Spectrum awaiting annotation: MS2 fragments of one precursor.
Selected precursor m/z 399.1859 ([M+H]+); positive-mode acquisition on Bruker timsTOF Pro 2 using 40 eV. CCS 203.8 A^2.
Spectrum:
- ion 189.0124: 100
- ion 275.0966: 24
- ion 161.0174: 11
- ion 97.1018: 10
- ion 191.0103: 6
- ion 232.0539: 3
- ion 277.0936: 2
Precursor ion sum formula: C21H27N4O2S+
Which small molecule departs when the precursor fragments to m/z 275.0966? C8H12O
Candidate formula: C21H26N4O2S
How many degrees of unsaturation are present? 11
Translate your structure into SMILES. O=C(CC1CCCCC1)N1CCN(C(=O)c2cnc(-c3ccccn3)s2)CC1
